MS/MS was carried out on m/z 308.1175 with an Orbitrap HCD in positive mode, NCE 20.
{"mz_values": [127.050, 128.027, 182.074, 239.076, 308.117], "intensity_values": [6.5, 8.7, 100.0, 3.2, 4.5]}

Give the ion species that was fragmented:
[M+H]+
Which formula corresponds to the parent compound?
C13H17N5O2S
Report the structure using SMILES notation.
n1cc(OC)cnc1OC1CCN(c2nc(C)ns2)CC1
